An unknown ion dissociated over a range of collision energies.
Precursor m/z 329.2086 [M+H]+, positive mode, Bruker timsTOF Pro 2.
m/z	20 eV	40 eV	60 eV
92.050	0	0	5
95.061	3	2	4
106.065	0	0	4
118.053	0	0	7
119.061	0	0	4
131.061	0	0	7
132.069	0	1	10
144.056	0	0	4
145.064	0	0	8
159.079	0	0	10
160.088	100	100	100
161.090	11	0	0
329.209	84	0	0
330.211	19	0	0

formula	C17H24N6O
smiles	C1C(N2CCNC2=O)CCCN1Cc1cnc2c(c1)c(C)nn2C
